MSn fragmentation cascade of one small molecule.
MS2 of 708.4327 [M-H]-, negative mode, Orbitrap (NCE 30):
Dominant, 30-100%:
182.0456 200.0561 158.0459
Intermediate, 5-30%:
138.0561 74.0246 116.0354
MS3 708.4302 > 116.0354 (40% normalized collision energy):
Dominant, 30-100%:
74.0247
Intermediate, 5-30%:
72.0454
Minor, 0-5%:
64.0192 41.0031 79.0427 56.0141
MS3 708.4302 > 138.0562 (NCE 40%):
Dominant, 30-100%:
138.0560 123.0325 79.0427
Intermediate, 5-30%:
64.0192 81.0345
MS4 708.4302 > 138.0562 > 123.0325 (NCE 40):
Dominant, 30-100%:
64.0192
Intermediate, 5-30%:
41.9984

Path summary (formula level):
C38H62NO11- -(C34H56O8)-> C4H6NO3-
C38H62NO11- -(C31H54O9)-> C7H8NO2- -(CH3)-> C6H5NO2-
Elemental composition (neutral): C38H63NO11. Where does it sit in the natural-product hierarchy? Terpenoids / Triterpenoids / Lanostane, Tirucallane and Euphane triterpenoids. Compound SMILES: CC(O)(CC(=O)NCC(=O)O)CC(=O)OC1C(O)CC2(C)C3=C(CCC2C1(C)C)C1(C)CCC(C(CO)CCC(O)C(C)(C)O)C1(C)C(O)C3. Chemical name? Fasciculic acid C. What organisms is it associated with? Hypholoma fasciculare.
